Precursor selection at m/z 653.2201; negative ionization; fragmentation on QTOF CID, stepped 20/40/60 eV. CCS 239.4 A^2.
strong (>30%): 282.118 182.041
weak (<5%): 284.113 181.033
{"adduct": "[2M-H]-", "neutral_mass": "327.1140", "formula": "C15H21NO5S", "fragments": "282.118 C14H20NO3S-, 182.041 C9H10O2S-, 181.033 C9H9O2S-", "smiles": "COC1CCN(S(=O)(=O)c2ccc(C(C)(C)C(=O)O)cc2)C1"}
